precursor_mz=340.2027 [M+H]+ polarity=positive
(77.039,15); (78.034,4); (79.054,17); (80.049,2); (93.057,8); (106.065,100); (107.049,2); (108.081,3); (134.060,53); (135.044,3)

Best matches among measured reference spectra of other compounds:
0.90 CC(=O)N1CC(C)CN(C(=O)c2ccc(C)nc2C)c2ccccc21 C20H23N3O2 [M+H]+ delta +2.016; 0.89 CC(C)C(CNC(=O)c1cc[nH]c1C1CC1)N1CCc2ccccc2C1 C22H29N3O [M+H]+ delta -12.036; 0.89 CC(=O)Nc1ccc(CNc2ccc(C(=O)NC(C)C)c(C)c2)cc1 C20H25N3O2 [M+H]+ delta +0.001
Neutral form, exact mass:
339.1947
Which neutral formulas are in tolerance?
C20H25N3O2 (+2.2 ppm), C12H29N5O4S (+4.1 ppm), C15H25F4N3O (+6.0 ppm), C15H31FNO4P (-6.0 ppm), C13H30N3O5P (+9.2 ppm); 29 CHNOPSFCl formulas within 10 ppm
Top-ranked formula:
C20H25N3O2
What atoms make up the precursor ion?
C20H26N3O2+
What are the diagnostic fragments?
77.039 = phenyl
Tentative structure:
n1ccc(CCC(=O)Nc2ccc(C(=O)NC(C)CC)cc2C)cc1
MS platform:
Bruker timsTOF Pro 2
CE:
60 eV
CCS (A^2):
179.3
